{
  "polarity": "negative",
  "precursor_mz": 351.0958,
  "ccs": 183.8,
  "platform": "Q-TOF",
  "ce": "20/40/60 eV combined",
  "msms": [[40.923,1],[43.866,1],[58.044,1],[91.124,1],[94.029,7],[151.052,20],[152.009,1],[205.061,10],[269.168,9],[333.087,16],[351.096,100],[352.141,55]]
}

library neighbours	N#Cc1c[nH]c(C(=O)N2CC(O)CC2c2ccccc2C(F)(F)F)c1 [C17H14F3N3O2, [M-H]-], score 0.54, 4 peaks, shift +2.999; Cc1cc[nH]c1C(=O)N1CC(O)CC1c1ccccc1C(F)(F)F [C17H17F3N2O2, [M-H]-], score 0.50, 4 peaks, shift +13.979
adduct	[M-H]-
neutral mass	352.1035
candidate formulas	C17H15F3N2O3 (-1.1 ppm), C19H19ClF2O2 (-3.1 ppm), C9H23Cl2FN6OS (+4.4 ppm), C13H11F3N8O (+6.5 ppm), C13H19F2N2O5P (+8.8 ppm); 107 CHNOPSFCl formulas within 10 ppm
formula	C17H15F3N2O3
fragments	333.087 C17H12F3N2O2-; 205.061 C10H9N2O3-; 94.029 C5H4NO-
smiles	O=C(c1cccc(=O)[nH]1)N1CC(O)CC1c1ccccc1C(F)(F)F
